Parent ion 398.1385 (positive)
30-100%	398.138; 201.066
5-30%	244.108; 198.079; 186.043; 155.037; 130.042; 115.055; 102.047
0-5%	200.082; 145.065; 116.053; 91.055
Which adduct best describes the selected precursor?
[M+H]+
Give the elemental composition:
C20H20ClN5O2
Which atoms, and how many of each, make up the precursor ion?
C20H21ClN5O2+
Major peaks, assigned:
244.108 C13H14N3O2+, 201.066 C11H9N2O2+, 200.082 C11H10N3O+, 198.079 C9H13ClN3+, 155.037 C7H8ClN2+
Which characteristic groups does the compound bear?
amide, methoxy, benzene ring, pyridine, piperazine, pyrazole, aryl chloride
Identify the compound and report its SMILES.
COc1ccccc1-c1cc(C(=O)N2CCN(c3ncccc3Cl)CC2)[nH]n1
Which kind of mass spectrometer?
Bruker timsTOF Pro 2
Collision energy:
stepped 20/40/60 eV
Collision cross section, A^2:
196.2
